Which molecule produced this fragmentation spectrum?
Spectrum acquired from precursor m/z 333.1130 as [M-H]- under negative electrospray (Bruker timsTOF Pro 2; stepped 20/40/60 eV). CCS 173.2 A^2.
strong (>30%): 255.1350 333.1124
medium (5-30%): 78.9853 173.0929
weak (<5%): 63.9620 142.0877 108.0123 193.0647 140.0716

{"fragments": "255.1350 C12H19N2O4-, 173.0929 C7H13N2O3-, 142.0877 C7H12NO2-, 78.9853 CH3O2S-, 63.9620 O2S-", "formula": "C13H22N2O6S", "rdbe": "4", "groups": "carboxylic acid, amide, sulfonamide, morpholine", "smiles": "CS(=O)(=O)N(CC(=O)O)CC1CN(C(=O)CC2CC2)CCO1"}
